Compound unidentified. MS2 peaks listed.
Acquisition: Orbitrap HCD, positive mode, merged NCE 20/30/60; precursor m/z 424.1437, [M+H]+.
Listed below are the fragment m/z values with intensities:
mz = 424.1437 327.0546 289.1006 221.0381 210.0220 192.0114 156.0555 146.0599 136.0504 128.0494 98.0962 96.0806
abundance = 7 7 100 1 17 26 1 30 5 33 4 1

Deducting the [M+H]+ adduct from the precursor gives 424.1437 - 1.0073 = 423.1364 Da.
Mass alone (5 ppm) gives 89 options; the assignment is C21H21N5O3S, error -0.2 ppm, RDBE 14.
Can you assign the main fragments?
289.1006 C15H17N2O2S+, loss of C6H5N3O
192.0114 C9H6NO2S+, loss of C12H16N4O
136.0504 C6H6N3O+, loss of C15H16N2O2S
128.0494 C9H6N+, loss of C12H16N4O3S
98.0962 C6H12N+, loss of C15H10N4O3S
Fragmentation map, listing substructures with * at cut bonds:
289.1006 *CC1CCN(S(=O)(=O)c2cccc3cccnc23)CC1
192.0114 *S(=O)(=O)c1cccc2cccnc12
136.0504 *Oc1ccc2nccn2n1
128.0494 *c1cccc2cccnc12
The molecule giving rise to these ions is O=S(=O)(c1cccc2cccnc12)N1CCC(COc2ccc3nccn3n2)CC1 (C21H21N5O3S).
